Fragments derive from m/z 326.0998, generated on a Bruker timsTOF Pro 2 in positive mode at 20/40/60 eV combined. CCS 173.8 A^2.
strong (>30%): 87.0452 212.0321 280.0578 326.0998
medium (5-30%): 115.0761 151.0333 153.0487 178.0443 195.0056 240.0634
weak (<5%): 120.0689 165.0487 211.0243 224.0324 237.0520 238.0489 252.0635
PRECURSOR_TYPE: [M+H]+. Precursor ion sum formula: C14H20N3O2S2+. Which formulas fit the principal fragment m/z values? 280.0578 C12H14N3OS2+, 212.0321 C8H10N3S2+, 87.0452 C4H7O2+. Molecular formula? C14H19N3O2S2. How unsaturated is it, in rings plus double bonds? 7. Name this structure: ethyl 4-({4-amino-5,6-dimethylthieno[2,3-d]pyrimidin-2-yl}sulfanyl)butanoate. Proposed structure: CCOC(=O)CCCSc1nc(N)c2c(C)c(C)sc2n1.
